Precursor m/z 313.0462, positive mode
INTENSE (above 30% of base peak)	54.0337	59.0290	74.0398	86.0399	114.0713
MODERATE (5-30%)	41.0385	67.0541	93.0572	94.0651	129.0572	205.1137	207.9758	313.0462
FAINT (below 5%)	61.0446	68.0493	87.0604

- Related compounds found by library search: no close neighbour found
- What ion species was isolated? [M+H]+
- Formula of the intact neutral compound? C12H14BrFN4
- What's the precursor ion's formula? C12H15BrFN4+
- Resolved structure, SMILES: FCCCNCc1cn(-c2ccccc2Br)nn1
- Instrument: Orbitrap ID-X, MSn scans merged into one pseudo-MS2
- Collision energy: stepped or merged NCE 20/30/40/60
